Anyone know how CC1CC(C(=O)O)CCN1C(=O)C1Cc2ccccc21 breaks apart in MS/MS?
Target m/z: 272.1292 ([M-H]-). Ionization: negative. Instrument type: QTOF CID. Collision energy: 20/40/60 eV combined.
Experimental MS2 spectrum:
| m/z | rel. int. | ion |
|---|---|---|
| 115.055 | 7 | C9H7- |
| 131.050 | 6 | C9H7O- |
| 140.072 | 21 | C7H10NO2- |
| 142.087 | 100 | C7H12NO2- |
| 144.045 | 4 | C9H6NO- |
| 146.061 | 4 | C9H8NO- |
| 228.140 | 28 | C15H18NO- |
| 272.130 | 95 | C16H18NO3- |
CCS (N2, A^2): 172.4
